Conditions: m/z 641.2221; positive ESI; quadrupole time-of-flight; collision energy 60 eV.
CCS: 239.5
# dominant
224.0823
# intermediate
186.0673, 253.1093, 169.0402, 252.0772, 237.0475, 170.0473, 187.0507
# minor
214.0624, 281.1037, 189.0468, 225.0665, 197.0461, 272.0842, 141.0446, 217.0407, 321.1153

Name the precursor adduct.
[2M+H]+
Composition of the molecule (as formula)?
C15H14F2N4O2
Canonical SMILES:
CC(C#N)CNC(=O)c1c[nH]nc1-c1cccc(OC(F)F)c1
